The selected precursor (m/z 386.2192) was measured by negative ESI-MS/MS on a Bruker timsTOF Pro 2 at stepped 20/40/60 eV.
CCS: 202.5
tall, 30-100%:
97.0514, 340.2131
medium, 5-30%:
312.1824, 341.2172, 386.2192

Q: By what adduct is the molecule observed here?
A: [M+HCOO]-
Q: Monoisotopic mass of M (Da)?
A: 341.2216
Q: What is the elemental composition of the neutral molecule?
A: C19H27N5O
Q: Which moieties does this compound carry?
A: urea; benzene ring
Q: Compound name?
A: 3-[(4-ethyl-4H-1,2,4-triazol-3-yl)methyl]-1-[(4-phenylcyclohexyl)methyl]urea
Q: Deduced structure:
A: CCn1cnnc1CNC(=O)NCC1CCC(c2ccccc2)CC1
